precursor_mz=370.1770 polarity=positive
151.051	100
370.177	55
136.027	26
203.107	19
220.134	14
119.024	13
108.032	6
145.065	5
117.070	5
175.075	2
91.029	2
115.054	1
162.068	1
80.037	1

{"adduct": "[M+H]+", "neutral_mass": "369.1689", "formula": "C20H23N3O4", "smiles": "COc1ccc(NC(=O)N2CCCC2c2ccc3c(c2)OCCCO3)cn1", "instrument": "Bruker timsTOF Pro 2", "collision_energy": "stepped 20/40/60 eV", "ccs": "192.2"}
